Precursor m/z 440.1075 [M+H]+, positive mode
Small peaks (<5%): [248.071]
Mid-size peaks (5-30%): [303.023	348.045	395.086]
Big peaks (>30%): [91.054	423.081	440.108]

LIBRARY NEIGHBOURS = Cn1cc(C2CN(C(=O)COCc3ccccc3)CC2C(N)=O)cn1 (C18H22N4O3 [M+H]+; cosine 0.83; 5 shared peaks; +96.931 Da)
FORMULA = C21H22BrN5O
FRAGMENTS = 423.081 C21H20BrN4O+; 395.086 C20H20BrN4+; 348.045 C14H15BrN5O+; 303.023 C13H12BrN4+; 91.054 C7H7+
DIAGNOSTIC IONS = 91.054 = benzyl/tropylium
RDBE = 13
SMILES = NC(=O)C1CCN(c2nnc(-c3cccc(Br)c3)n2Cc2ccccc2)CC1
INSTRUMENT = Orbitrap ID-X
COLLISION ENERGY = 20% (normalized)
